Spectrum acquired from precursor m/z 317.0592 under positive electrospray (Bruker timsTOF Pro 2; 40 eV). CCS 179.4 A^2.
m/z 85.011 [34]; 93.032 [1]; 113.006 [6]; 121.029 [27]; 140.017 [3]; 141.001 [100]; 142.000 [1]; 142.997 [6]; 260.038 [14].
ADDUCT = [M+H-NH3]+
FORMULA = C15H15N3O4S
FRAGMENTS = 260.038 C13H10NO3S+; 141.001 C6H5O2S+; 140.017 C6H6NOS+; 113.006 C5H5OS+; 85.011 C4H5S+
SMILES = CSc1ccc(C(=O)Nc2ccc(C(=O)NCC(N)=O)cc2)o1
